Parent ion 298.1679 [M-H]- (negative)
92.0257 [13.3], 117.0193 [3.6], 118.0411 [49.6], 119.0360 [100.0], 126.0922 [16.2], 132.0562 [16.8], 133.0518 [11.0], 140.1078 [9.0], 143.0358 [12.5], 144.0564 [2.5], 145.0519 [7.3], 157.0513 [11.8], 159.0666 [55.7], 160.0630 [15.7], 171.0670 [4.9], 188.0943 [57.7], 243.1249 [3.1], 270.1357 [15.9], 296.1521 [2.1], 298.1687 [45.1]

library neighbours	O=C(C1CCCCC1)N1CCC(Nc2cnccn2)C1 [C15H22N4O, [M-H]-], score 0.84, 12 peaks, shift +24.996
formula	C16H21N5O
fragments	270.1357 C14H16N5O-, 188.0943 C9H10N5-, 160.0630 C7H6N5-, 159.0666 C8H7N4-, 132.0562 C7H6N3-, 126.0922 C7H12NO-, 119.0360 C5H3N4-, 118.0411 C6H4N3-
smiles	N#Cc1cnc(NC2CCN(C(=O)C3CCCCC3)C2)cn1
instrument	Bruker timsTOF Pro 2
collision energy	40 eV
ccs	180.2
